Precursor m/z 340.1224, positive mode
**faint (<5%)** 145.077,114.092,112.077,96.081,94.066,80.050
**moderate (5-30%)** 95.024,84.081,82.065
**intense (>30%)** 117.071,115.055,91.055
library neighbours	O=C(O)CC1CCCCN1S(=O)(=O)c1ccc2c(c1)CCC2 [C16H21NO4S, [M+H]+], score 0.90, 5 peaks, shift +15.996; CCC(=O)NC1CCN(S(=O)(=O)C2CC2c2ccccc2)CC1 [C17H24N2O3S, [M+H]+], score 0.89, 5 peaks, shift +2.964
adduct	[M+H]+
candidate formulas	C15H19FN3O3P (+0.9 ppm), C16H21NO5S (+3.2 ppm), C10H22N5O4PS (+6.2 ppm); 62 CHNOPSFCl formulas within 10 ppm
formula	C16H21NO5S
precursor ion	C16H22NO5S+
fragments	117.071 C9H9+; 115.055 C9H7+; 91.055 C7H7+
smiles	O=C(O)C(O)C1CCN(S(=O)(=O)c2ccc3c(c2)CCC3)CC1
instrument	Bruker timsTOF Pro 2
collision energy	60 eV
ccs	176.2
